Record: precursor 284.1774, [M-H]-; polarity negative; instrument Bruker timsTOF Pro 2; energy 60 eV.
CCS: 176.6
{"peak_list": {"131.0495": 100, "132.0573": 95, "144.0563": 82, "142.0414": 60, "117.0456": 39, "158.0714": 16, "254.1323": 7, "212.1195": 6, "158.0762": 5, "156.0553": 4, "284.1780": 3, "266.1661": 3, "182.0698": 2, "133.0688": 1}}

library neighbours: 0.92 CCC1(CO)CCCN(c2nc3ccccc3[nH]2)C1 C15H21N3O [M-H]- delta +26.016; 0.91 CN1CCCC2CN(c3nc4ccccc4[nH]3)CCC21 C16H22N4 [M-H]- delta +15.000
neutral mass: 285.1841
formula: C17H23N3O
rdbe: 8
smiles: OC1CCC2(CC1)CCN(c1nc3ccccc3[nH]1)CC2
name: 3-(1H-1,3-benzodiazol-2-yl)-3-azaspiro[5.5]undecan-9-ol
